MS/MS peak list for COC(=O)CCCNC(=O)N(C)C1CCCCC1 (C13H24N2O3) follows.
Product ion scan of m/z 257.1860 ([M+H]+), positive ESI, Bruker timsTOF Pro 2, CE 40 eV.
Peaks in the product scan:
83.0859 100
140.1073 12
86.0604 8
101.0600 7
81.0707 4
100.0763 2
